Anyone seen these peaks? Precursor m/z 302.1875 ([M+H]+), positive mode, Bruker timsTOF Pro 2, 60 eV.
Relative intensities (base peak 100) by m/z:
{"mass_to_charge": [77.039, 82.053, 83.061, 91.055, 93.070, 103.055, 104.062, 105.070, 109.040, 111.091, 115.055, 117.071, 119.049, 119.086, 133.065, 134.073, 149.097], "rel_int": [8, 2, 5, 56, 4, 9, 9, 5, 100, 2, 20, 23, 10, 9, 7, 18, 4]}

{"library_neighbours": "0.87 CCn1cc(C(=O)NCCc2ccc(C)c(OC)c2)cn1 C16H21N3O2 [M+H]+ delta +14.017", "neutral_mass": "301.1790", "formula": "C17H23N3O2", "diagnostic_ions": "91.055 = benzyl/tropylium; 77.039 = phenyl", "smiles": "c1(OC)cc(CCNC(=O)c2cc(C)nn2CC)ccc1C", "name": "1-ethyl-N-[2-(3-methoxy-4-methylphenyl)ethyl]-3-methyl-1H-pyrazole-5-carboxamide"}
